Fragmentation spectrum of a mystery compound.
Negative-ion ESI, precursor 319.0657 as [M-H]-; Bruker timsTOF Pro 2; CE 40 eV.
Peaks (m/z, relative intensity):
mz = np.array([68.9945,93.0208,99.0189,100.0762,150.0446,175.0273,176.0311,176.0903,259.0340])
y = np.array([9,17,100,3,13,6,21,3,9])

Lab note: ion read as [M-H]-, so M = 319.0657 + 1.0073 = 320.0730 Da.
Against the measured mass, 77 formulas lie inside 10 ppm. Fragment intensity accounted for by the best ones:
C11H11F3N4O4 -0.8 ppm, 99%
C9H22ClN2O4PS +1.0 ppm, 99%
C12H15F2N2O4P -2.4 ppm, 95%
C14H10F2N4O3 +2.7 ppm, 94%
Candidate C11H11F3N4O4 preferred (-0.8 ppm, RDBE 7); candidates such as C9H22ClN2O4PS achieve the same coverage only with more heteroatom kinds.
Product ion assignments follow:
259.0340 C10H6F3N2O3-, loss of CH4N2O
99.0189 C3H3N2O2-, loss of C8H7F3N2O2
68.9945 CF3-, loss of C10H10N4O4
Assign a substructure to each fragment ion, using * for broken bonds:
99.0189 *C(C(N)=O)C(N)=O
68.9945 *C(F)(F)F
The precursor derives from 2-{[6-(2,2,2-trifluoroethoxy)pyridin-3-yl]formamido}propanediamide (C11H11F3N4O4), SMILES O=C(NC(C(N)=O)C(N)=O)c1ccc(OCC(F)(F)F)nc1.
